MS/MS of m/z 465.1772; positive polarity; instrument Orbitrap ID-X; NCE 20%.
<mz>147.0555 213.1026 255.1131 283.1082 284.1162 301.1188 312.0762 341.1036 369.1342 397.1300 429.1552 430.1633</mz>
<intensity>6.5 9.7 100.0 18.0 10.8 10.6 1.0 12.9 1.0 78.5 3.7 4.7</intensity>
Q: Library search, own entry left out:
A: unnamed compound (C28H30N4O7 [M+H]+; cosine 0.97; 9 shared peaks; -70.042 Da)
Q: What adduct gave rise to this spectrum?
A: [M+H]+
Q: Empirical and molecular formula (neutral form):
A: C24H24N4O6
Q: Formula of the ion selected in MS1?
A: C24H25N4O6+
Q: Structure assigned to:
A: Tryptoquivaline R
Q: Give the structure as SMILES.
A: COC(=O)C(CC1(O)c2ccccc2N2C(=O)C(C)(C)N(O)C21)n1cnc2ccccc2c1=O
